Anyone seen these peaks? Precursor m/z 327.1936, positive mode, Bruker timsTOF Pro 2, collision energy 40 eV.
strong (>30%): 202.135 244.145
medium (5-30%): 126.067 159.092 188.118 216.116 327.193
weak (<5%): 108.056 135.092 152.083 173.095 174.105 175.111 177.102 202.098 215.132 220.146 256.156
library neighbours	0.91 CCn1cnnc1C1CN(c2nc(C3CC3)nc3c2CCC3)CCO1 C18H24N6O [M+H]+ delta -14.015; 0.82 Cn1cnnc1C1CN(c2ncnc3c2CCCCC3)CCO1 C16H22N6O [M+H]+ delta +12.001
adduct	[M+H]+
candidate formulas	C17H22N6O (+2.5 ppm), C15H27N4O2P (-2.6 ppm), C11H24F2N6O3 (-4.5 ppm), C14H32ClN2O2P (-8.2 ppm); 33 CHNOPSFCl formulas within 10 ppm
formula	C17H22N6O
groups	morpholine, pyrimidine
name	4-{2-cyclopropyl-5H,6H,7H-cyclopenta[d]pyrimidin-4-yl}-2-(4-methyl-4H-1,2,4-triazol-3-yl)morpholine
smiles	Cn1cnnc1C1CN(c2nc(C3CC3)nc3c2CCC3)CCO1
